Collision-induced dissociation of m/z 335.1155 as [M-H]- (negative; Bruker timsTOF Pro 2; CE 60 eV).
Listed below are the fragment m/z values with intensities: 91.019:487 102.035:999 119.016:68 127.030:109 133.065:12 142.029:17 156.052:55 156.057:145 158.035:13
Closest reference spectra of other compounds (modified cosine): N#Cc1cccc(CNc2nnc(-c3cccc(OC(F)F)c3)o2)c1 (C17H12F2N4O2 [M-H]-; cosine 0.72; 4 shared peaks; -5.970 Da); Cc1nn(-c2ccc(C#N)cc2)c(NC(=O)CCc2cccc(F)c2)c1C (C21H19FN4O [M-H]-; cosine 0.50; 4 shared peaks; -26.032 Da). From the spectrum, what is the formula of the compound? C18H16N4O3. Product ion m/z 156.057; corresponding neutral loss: C9H9NO3. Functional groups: methoxy; nitrile; benzene ring. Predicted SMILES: COc1cccc(-c2nnc(NCc3cccc(C#N)c3)o2)c1OC.
